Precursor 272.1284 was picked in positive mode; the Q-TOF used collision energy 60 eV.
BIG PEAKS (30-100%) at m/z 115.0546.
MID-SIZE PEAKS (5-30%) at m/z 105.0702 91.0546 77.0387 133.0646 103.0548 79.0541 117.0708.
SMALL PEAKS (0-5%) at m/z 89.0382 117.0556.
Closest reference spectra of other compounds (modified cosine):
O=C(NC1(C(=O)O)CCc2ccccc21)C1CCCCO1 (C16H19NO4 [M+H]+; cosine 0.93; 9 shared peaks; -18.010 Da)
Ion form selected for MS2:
[M+H]+
Which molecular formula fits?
C16H17NO3
Write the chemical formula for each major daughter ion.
115.0546 C9H7+, 105.0702 C8H9+, 91.0546 C7H7+
Proposed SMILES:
O=C(NC1CC(C(=O)O)c2ccccc21)C1CC=CC1
Common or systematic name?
3-(cyclopent-3-ene-1-amido)-2,3-dihydro-1H-indene-1-carboxylic acid
